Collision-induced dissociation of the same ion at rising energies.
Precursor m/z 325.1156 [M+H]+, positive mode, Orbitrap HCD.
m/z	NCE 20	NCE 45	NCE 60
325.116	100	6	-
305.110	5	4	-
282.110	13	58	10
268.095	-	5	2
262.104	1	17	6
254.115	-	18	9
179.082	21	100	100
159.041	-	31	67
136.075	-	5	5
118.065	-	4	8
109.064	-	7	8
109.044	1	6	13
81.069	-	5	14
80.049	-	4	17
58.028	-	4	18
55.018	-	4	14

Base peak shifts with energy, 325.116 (C16H16F3N2O2+) first, then 179.082 (C9H11N2O2+) at the top of the ramp.
1. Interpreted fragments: 282.110 C15H15F3NO+, 262.104 C15H14F2NO+, 254.115 C14H15F3N+, 179.082 C9H11N2O2+, 159.041 C8H6F3+, 109.044 C7H6F+, 81.069 C6H9+, 80.049 C5H6N+
2. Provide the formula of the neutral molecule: C16H15F3N2O2
3. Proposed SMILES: CN1C(=O)NC(c2cccc(C(F)(F)F)c2)C2=C1CCCC2=O
